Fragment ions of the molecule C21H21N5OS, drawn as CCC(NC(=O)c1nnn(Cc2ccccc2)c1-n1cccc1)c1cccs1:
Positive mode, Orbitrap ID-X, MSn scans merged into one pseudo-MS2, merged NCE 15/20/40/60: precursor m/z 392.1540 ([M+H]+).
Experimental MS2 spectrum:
abundant (>30%): 91.054,97.010,125.042,268.119
less abundant (5-30%): 44.979,53.039,65.039,81.070,149.058,195.092,251.093
low abundance (<5%): 223.087
